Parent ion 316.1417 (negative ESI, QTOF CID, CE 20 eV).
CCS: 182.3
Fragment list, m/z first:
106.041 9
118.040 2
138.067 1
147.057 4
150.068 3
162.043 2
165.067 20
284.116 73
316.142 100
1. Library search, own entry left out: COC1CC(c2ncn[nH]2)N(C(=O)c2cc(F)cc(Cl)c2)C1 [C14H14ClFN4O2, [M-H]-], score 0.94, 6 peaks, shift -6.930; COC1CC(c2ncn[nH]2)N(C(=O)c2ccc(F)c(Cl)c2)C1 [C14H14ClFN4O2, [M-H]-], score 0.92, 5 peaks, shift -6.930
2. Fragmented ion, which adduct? [M-H]-
3. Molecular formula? C15H19N5O3
4. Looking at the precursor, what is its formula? C15H18N5O3-
5. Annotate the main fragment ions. 284.116 C14H14N5O2-; 165.067 C8H9N2O2-; 150.068 C7H8N3O-; 147.057 C8H7N2O-; 106.041 C5H4N3-
6. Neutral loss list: CH4O (methanol) to 284.116
7. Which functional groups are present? amide, methoxy, pyridine, pyrrolidine
8. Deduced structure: COc1cc(C(=O)N2CC(OC)CC2c2ncn[nH]2)cc(C)n1
